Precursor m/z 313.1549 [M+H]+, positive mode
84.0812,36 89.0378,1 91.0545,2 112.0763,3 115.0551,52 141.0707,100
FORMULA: C18H20N2O3
FRAGMENTS: 141.0707 C11H9+, 112.0763 C6H10NO+, 84.0812 C5H10N+
DIAGNOSTIC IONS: 84.0812 = tetrahydropyridinium (piperidine type)
NAME: (3R)-1-{[(naphthalen-2-yl)methyl]carbamoyl}piperidine-3-carboxylic acid
SMILES: O=C(O)C1CCCN(C(=O)NCc2ccc3ccccc3c2)C1
INSTRUMENT: Bruker timsTOF Pro 2
COLLISION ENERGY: 60 eV
CCS: 175.2
